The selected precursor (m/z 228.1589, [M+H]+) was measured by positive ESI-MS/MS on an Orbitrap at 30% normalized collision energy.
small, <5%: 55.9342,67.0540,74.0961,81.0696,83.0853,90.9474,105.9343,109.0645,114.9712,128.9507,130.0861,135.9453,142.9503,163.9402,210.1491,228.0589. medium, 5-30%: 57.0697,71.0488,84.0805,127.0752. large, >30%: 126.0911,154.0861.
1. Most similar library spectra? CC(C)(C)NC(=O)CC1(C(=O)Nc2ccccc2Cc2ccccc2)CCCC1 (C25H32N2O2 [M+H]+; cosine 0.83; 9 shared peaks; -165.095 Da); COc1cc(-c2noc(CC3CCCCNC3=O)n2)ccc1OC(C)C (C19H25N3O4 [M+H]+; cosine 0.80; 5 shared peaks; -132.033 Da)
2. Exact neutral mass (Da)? 227.1521
3. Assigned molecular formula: C12H21NO3
4. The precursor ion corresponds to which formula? C12H22NO3+
5. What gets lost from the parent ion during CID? H2O (water) to 210.1491
6. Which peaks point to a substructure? 57.0697 = butyl cation
7. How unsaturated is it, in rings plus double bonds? 3
8. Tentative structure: CC(C)(C)NC(=O)CC1(C(=O)O)CCCC1
9. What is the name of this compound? 1-[(tert-butylcarbamoyl)methyl]cyclopentane-1-carboxylic acid
